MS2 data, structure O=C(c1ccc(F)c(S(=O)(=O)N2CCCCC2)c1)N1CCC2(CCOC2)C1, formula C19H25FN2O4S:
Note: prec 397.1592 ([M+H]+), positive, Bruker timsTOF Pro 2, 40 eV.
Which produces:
84.0811 507 C5H10N+
123.0248 229 C7H4FO+
139.0200 110
151.0306 49
186.9867 276 C7H4FO3S+
248.1086 56 C14H15FNO2+
249.1158 58
250.0537 93 C12H12NO3S+
250.1231 37
270.0605 999 C12H13FNO3S+
333.1977 41
397.1609 564 C19H26FN2O4S+
Ion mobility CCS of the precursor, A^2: 198.2
